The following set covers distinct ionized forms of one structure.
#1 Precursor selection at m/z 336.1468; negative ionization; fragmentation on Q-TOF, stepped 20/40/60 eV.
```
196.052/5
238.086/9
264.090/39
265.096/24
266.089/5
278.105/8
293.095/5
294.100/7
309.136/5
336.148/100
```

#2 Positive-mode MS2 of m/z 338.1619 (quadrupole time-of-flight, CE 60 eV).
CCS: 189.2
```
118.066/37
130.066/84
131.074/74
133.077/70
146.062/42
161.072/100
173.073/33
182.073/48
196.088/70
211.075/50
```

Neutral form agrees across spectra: 337.1541 from 336.1468 as [M-H]-; 337.1546 from 338.1619 as [M+H]+.
1. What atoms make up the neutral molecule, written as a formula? C18H19N5O2
2. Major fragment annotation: from the [M-H]- precursor, 309.136 C17H17N4O2-; 294.100 C15H12N5O2-; 293.095 C15H11N5O2-; 278.105 C15H12N5O-; 264.090 C14H10N5O-
3. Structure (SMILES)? C1Cc2cc(Nc3ncnc4onc(C)c34)ccc2N(CCC)C1=O
